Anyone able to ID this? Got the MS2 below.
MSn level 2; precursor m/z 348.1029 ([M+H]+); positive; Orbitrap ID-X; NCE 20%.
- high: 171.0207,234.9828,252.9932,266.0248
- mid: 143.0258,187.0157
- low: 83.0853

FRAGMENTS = 266.0248 C9H13ClNO4S+, 234.9828 C8H8ClO4S+, 171.0207 C8H8ClO2+, 143.0258 C7H8ClO+
FORMULA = C15H22ClNO4S
RDBE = 5
GROUPS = methoxy; sulfonamide; benzene ring; aryl chloride
SMILES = COc1cc(S(=O)(=O)N(C)C2CCCCC2)c(OC)cc1Cl
